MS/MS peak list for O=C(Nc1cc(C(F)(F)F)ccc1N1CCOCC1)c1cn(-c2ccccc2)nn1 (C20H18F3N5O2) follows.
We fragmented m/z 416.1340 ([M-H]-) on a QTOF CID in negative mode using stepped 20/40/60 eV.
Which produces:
116.0507 = 77
176.0316 = 11
185.0334 = 43 = C8H4F3N2-
199.0494 = 25 = C9H6F3N2-
200.0335 = 20 = C9H5F3NO-
213.0636 = 17 = C10H8F3N2-
245.0912 = 100 = C11H12F3N2O-
269.0907 = 62
300.0761 = 26
360.1334 = 10
368.1203 = 13
388.1277 = 66
CCS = 200.7
